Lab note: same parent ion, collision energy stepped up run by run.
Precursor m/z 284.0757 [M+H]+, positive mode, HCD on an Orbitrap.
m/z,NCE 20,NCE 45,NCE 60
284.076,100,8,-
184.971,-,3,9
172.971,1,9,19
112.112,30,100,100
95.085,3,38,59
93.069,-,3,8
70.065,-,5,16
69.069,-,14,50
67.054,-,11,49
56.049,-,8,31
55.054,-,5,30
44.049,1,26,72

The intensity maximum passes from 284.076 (C12H19BrN3+) at low energy to 112.112 (C7H14N+) at high energy.
{"formula": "C12H18BrN3", "smiles": "CC1CCC(CNc2ccc(Br)cn2)NC1"}
